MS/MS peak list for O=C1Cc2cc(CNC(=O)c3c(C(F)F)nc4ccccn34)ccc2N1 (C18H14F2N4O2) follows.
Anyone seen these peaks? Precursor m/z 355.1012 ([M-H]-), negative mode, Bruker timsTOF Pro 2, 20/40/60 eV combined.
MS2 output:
127.030   10 [C8H3N2-]; 144.045   37 [C9H6NO-]; 147.036   76 [C8H4FN2-]; 167.043   100 [C8H5F2N2-]; 187.051   13 [C10H7N2O2-]; 355.102   26 [C18H13F2N4O2-]
